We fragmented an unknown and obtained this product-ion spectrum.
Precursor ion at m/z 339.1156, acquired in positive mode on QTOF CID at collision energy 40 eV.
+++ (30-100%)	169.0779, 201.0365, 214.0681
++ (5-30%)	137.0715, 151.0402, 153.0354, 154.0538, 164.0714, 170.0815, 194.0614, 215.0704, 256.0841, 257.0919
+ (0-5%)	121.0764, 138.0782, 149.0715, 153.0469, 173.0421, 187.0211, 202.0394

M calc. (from [M+H]+): 339.1156 - 1.0073 = 338.1083 Da
Formula: C16H16F2N2O4, +1.5 ppm, RDBE 9 (one of 80 candidates at 10 ppm).
Reading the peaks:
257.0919 C14H13N2O3+, loss of C2H4F2O
256.0841 C14H12N2O3+, loss of C2H5F2O
214.0681 C10H10F2NO2+, loss of C6H7NO2
201.0365 C9H7F2O3+, loss of C7H10N2O
194.0614 C10H9FNO2+, loss of C6H8FNO2
187.0211 C8H5F2O3+, loss of C8H12N2O
173.0421 C8H7F2O2+, loss of C8H10N2O2
Fragment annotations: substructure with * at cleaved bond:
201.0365 *C(=O)c1cccc(OC)c1OC(F)F
187.0211 *Oc1cccc(C(*)=O)c1OC(F)F
173.0421 *c1cccc(OC)c1OC(F)F
ID: COc1ccc(N(C)C(=O)c2cccc(OC)c2OC(F)F)cn1  FORMULA: C16H16F2N2O4
